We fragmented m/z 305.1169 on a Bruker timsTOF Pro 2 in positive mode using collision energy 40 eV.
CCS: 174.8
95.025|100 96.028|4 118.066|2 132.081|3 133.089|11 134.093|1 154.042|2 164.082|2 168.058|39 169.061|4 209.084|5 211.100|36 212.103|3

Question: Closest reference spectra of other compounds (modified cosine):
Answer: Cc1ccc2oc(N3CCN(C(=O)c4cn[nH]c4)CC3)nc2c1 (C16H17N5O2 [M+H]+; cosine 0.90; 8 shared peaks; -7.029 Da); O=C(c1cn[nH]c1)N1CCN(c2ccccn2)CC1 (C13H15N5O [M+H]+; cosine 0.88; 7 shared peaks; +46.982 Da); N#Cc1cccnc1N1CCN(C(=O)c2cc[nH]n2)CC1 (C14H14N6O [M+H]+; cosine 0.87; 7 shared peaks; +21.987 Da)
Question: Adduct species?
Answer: [M+H]+
Question: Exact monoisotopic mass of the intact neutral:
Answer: 304.1091
Question: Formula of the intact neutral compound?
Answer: C15H17ClN4O
Question: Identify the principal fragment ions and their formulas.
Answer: 211.100 C11H16ClN2+; 209.084 C11H14ClN2+; 168.058 C9H11ClN+; 133.089 C9H11N+; 95.025 C4H3N2O+
Question: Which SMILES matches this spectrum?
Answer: Cc1ccc(Cl)cc1N1CCN(C(=O)c2cn[nH]c2)CC1
